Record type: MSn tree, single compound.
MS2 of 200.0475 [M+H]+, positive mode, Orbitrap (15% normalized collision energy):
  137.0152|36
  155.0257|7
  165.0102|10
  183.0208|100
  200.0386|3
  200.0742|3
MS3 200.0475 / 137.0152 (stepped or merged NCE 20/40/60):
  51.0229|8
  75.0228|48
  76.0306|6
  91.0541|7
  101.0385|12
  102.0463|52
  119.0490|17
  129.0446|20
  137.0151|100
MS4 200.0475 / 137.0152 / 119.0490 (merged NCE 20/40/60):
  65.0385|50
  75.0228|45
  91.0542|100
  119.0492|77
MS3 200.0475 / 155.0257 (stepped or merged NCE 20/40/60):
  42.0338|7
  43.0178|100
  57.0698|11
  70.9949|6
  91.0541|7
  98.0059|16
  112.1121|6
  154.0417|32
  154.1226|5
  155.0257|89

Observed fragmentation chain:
C9H11ClNO2+, minus CH5NO2 gives C8H6Cl+
C9H11ClNO2+, minus CH3NO gives C8H8ClO+
Formula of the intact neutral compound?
C9H10ClNO2
Translate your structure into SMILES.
CC(N)(C(=O)O)c1ccc(Cl)cc1
